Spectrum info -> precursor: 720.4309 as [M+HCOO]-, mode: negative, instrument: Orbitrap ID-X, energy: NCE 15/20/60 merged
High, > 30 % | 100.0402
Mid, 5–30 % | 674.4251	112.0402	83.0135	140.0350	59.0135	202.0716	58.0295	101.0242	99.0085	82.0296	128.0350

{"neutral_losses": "CH2O2 (formic acid from the adduct) to 674.4251", "formula": "C38H61NO9", "smiles": "CC(=O)NC1C(OC2CCC3(C)C(CCC4(C)C3CC=C3C5CC(C)(C)CCC5(C(=O)O)C(O)CC34C)C2(C)C)OC(CO)C(O)C1O"}
